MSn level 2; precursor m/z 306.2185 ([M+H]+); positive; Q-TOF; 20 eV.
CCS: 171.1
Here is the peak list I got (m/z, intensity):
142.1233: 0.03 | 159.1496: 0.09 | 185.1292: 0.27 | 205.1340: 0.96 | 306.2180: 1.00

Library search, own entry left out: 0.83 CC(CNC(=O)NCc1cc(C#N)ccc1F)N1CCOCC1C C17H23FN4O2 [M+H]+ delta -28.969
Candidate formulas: C15H32NO3P (-2.5 ppm), C17H27N3O2 (+2.9 ppm), C16H32ClNO2 (-3.1 ppm), C12H25F2N7 (-8.9 ppm); 9 CHNOPSFCl formulas within 10 ppm
What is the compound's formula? C17H27N3O2
Which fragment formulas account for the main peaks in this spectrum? 205.1340 C12H17N2O+, 185.1292 C9H17N2O2+, 159.1496 C8H19N2O+
What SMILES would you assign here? CC(CNC(=O)NCCc1ccccc1)N1CCOCC1C
